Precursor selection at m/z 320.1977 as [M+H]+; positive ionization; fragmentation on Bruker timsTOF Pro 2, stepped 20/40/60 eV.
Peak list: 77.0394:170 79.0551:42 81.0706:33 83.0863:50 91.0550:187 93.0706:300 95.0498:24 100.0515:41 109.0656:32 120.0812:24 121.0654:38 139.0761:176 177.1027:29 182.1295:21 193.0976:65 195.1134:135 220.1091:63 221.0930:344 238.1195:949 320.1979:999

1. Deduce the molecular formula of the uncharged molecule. C17H25N3O3
2. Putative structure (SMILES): O=C(Cc1noc(C2CC23CCOCC3)n1)NC1CCCCC1
